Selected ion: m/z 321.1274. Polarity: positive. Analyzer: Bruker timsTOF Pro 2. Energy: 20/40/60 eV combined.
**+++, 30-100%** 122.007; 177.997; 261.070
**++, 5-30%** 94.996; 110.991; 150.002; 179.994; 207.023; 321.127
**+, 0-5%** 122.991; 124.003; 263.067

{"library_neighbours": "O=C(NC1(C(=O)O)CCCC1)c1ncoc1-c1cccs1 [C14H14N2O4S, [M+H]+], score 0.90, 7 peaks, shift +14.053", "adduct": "[M+H]+", "candidate_formulas": "C11H23F2O6P (+0.3 ppm), C16H20N2O3S (+2.1 ppm), C10H23Cl2FN4O2 (+6.0 ppm), C18H18F2O3 (-7.1 ppm); 55 CHNOPSFCl formulas within 10 ppm", "formula": "C16H20N2O3S", "precursor_ion": "C16H21N2O3S+", "fragments": "261.070 C13H13N2O2S+, 177.997 C8H4NO2S+, 122.007 C6H4NS+", "groups": "amide; piperidine; thiophene", "smiles": "c1(C(=O)N2CCCC(OCCC)C2)ncoc1-c1cccs1"}
